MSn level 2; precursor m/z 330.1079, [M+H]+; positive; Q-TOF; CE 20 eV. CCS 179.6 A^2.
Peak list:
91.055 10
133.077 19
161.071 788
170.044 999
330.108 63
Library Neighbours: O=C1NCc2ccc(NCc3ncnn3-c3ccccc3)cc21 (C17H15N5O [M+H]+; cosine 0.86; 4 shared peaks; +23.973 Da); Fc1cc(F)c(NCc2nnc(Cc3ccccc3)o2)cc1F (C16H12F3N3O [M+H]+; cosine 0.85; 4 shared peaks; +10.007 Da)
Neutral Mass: 329.0998
Formula: C17H16FN3OS
Fragments: 170.044 C8H9FNS+, 161.071 C9H9N2O+
Groups: aniline nitrogen; thioether; benzene ring; aryl fluoride
Smiles: CSc1ccc(NCc2nnc(Cc3ccccc3)o2)cc1F
